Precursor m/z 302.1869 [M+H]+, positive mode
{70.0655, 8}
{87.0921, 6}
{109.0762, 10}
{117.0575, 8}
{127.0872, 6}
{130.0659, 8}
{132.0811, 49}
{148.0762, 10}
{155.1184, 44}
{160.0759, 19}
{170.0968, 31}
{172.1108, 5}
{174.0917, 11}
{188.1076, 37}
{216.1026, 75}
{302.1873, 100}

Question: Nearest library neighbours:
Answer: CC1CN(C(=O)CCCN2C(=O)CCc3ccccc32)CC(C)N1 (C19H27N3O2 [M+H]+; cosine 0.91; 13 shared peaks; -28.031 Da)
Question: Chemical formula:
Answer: C17H23N3O2
Question: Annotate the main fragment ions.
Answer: 216.1026 C13H14NO2+; 188.1076 C12H14NO+; 170.0968 C12H12N+; 155.1184 C8H15N2O+; 132.0811 C9H10N+
Question: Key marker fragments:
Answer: 70.0655 = pyrrolinium (proline/pyrrolidine immonium)
Question: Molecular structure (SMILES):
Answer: NC1CCN(C(=O)CCCN2C(=O)CCc3ccccc32)C1
Question: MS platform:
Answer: Bruker timsTOF Pro 2
Question: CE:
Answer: 20/40/60 eV combined
Question: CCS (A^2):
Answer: 172.1
